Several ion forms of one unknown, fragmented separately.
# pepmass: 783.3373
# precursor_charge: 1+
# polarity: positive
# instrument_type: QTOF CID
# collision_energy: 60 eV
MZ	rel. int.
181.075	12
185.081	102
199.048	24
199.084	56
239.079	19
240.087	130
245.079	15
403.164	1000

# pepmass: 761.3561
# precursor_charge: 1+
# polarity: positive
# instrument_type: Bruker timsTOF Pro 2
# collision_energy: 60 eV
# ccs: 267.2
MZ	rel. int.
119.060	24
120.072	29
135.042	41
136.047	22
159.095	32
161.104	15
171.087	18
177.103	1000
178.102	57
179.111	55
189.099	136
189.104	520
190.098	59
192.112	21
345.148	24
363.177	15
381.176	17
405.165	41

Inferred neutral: 380.1740 from 783.3373 as [2M+Na]+, 380.1744 from 761.3561 as [2M+H]+
1. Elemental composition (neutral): C22H24N2O4
2. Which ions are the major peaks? from the [2M+H]+ precursor, 189.104 C11H13N2O+, 178.102 C11H14O2+, 177.103 C10H13N2O+
3. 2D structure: CC1(C)Cc2cccc(OCC(=O)Nc3ccccc3N3CCCC3=O)c2O1
